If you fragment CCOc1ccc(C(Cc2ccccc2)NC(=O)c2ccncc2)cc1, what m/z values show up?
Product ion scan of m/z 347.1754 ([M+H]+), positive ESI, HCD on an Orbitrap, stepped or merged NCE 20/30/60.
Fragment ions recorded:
mass=80.0491, height=22 (C5H6N+) / mass=91.0539, height=6 (C7H7+) / mass=95.0600, height=10 (C5H7N2+) / mass=119.0488, height=11 (C8H7O+) / mass=123.0549, height=100 (C6H7N2O+) / mass=150.0910, height=10 (C9H12NO+) / mass=234.0444, height=5 / mass=347.1750, height=51 (C22H23N2O2+)
